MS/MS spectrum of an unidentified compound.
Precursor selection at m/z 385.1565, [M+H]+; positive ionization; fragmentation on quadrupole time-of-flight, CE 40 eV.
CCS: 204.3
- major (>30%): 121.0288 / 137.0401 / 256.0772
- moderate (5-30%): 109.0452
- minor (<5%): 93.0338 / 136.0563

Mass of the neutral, [M+H]+ basis: 385.1565 - 1.0073 = 384.1492 Da
Accurate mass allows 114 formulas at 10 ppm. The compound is C21H21FN2O4 (+1.8 ppm, 12 rings plus double bonds).
Working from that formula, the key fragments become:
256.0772 C15H11FNO2+, loss of C6H11NO2
137.0401 C8H6FO+, loss of C13H16N2O3
121.0288 C7H5O2+, loss of C14H17FN2O2
109.0452 C7H6F+, loss of C14H16N2O4; fluorobenzyl
Substructures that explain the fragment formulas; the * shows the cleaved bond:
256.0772 *C(=O)c1ccc(NC(=O)c2cc(C)cc(F)c2)cc1
137.0401 *C(=O)c1cc(C)cc(F)c1
109.0452 *c1cc(C)cc(F)c1
Assigned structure Cc1cc(F)cc(C(=O)Nc2ccc(C(=O)N3CCC(C(=O)O)CC3)cc2)c1; molecular formula C21H21FN2O4.
